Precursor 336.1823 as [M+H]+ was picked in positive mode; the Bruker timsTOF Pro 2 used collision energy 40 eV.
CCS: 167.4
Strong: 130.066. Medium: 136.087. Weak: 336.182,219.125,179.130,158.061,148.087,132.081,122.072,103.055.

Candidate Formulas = C19H21N5O (+1.2 ppm), C18H26ClN3O (-4.2 ppm), C15H29NO5S (-4.8 ppm), C17H31Cl2NO (-9.7 ppm); 29 CHNOPSFCl formulas within 10 ppm
Formula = C19H21N5O
Smiles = O=C(Cn1ccc2ccccc21)N1CCCN(c2cccnn2)CC1
